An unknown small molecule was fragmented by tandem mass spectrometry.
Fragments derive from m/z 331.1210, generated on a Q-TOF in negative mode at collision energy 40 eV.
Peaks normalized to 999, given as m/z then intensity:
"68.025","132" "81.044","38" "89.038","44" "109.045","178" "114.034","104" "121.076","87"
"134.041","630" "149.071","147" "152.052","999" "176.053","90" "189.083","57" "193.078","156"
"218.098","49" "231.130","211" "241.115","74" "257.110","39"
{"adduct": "[M-H]-", "formula": "C16H17FN4O3", "name": "(3R,4S)-3-(3-fluoro-4-methylbenzamido)-4-(1H-1,2,3-triazol-1-yl)cyclopentane-1-carboxylic acid", "smiles": "Cc1ccc(C(=O)NC2CC(C(=O)O)CC2n2ccnn2)cc1F"}
